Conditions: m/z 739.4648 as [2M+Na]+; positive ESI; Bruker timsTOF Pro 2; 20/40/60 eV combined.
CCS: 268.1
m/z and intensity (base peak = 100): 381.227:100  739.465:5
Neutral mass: 358.2369. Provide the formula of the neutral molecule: C20H30N4O2. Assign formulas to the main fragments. 381.227 C20H30N4NaO2+.
